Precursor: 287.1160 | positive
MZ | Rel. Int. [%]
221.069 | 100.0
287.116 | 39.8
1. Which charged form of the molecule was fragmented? [M+Na]+
2. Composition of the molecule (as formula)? C17H16N2O
3. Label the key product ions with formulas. 221.069 C12H10N2NaO+
4. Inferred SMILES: O=C(Nc1cccc2cccnc12)C1CC2C=CC1C2
5. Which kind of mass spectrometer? Bruker timsTOF Pro 2
6. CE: stepped 20/40/60 eV
7. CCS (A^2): 242.5
